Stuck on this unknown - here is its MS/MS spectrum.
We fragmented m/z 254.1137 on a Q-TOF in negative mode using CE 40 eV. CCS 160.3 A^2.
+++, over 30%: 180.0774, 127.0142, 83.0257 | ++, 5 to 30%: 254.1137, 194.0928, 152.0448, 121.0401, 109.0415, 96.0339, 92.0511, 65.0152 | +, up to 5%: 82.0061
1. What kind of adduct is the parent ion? [M-H]-
2. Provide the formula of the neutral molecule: C11H17N3O4
3. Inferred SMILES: CC1(C)CN(C(=O)c2cc(=O)[nH][nH]2)CC(CO)O1
